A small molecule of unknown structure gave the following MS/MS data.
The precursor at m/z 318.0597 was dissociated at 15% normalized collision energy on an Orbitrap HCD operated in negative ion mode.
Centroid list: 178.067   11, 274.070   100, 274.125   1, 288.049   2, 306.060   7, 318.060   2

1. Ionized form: [M-H]-
2. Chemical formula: C16H14FNO3S
3. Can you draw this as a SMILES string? O=C(O)c1ccc(CNC(=O)C2CC2c2ccc(F)cc2)s1
